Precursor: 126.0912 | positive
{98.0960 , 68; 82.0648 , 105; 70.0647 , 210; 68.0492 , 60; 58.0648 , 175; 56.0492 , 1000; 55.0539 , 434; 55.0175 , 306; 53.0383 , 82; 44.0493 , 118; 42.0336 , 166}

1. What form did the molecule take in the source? [M+H-H2O]+
2. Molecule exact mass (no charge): 143.0946
3. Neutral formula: C7H13NO2
4. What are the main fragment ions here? 56.0492 C3H6N+, 55.0539 C4H7+, 55.0175 C3H3O+
5. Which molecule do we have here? 2-Methylpiperidine-3-carboxylic acid
6. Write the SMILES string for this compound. CC1NCCCC1C(=O)O
7. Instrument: Orbitrap ID-X
8. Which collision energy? 60% (normalized)
